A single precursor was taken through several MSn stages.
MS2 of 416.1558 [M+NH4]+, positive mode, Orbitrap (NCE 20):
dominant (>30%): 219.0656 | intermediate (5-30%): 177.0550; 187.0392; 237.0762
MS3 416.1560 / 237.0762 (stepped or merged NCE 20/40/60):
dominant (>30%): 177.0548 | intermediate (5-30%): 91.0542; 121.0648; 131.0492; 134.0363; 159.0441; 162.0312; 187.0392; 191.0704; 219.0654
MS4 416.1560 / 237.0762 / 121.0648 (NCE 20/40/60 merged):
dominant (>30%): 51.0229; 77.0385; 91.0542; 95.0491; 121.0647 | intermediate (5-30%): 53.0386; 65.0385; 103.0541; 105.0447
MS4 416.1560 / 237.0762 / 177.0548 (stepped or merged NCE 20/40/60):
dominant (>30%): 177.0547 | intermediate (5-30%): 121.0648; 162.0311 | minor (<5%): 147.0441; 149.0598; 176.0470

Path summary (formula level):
C18H26NO10+, minus C6H13NO5 gives C12H13O5+, minus C4H4O4 gives C8H9O+
C18H26NO10+, minus C6H13NO5 gives C12H13O5+, minus C2H4O2 gives C10H9O3+
formula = C18H22O10
class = Organooxygen compounds / Carbohydrates and carbohydrate conjugates
smiles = COc1cc2occc2c(OC2OC(CO)C(O)C(O)C2O)c1CCC(=O)O
